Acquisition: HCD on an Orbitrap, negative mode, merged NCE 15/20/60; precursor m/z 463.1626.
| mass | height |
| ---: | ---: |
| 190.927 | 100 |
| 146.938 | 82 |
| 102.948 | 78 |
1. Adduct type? [M+HCOO]-
2. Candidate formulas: C16H27F4N2O4P (-0.1 ppm), C23H22N4O4 (+0.7 ppm), C24H18N8 (-2.5 ppm); 82 CHNOPSFCl formulas within 5 ppm
3. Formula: C23H22N4O4
4. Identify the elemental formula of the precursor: C24H23N4O6-
